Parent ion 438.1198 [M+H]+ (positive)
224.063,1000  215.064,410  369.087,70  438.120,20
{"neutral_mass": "437.1122", "candidate_formulas": "C22H17F2N5OS (+0.8 ppm), C15H22Cl2FN7O3 (-4.6 ppm), C15H23N3O10S (+4.8 ppm); 123 CHNOPSFCl formulas within 5 ppm", "formula": "C22H17F2N5OS", "fragments": "369.087 C20H15F2N2OS+; 224.063 C10H8F2N3O+; 215.064 C12H11N2S+", "smiles": "CC(c1nc(-c2ccc(C#N)cc2)cs1)C(O)(Cn1cncn1)c1cc(F)ccc1F", "name": "Isavuconazole", "instrument": "Orbitrap ID-X", "collision_energy": "NCE 20%"}
